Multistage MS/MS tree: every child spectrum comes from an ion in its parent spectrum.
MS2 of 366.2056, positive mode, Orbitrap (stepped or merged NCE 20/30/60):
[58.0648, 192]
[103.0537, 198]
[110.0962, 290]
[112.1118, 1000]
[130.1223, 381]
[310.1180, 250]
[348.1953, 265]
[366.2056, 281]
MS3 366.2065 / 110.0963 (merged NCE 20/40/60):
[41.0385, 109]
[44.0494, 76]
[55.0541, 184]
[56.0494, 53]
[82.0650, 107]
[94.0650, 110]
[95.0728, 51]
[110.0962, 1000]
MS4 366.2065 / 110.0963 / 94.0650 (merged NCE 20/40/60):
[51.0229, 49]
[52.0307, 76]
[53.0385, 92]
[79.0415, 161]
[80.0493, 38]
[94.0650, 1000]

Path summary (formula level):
C23H28NO3+, minus C16H16O3 gives C7H12N+, minus CH4 gives C6H8N+
1. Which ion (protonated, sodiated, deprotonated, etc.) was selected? [M+H]+
2. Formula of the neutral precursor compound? C23H27NO3
3. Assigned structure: C1Cc2ccccc2C(O)(C(=O)OCC2CCCCN2C)c2ccccc21
